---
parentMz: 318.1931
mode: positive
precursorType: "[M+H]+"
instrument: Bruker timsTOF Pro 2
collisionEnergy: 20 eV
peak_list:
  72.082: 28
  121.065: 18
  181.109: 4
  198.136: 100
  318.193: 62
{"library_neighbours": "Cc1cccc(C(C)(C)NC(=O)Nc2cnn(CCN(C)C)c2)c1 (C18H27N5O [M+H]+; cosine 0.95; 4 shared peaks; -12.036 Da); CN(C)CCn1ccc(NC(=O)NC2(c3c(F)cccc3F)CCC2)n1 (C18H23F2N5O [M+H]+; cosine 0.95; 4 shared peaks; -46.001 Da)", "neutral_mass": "317.1852", "formula": "C16H23N5O2", "precursor_ion": "C16H24N5O2+", "fragments": "198.136 C8H16N5O+, 181.109 C8H13N4O+, 121.065 C8H9O+, 72.082 C4H10N+", "smiles": "CC(NC(=O)Nc1ccn(CCN(C)C)n1)c1cccc(O)c1", "name": "3-{1-[2-(dimethylamino)ethyl]-1H-pyrazol-3-yl}-1-[(1S)-1-(3-hydroxyphenyl)ethyl]urea"}
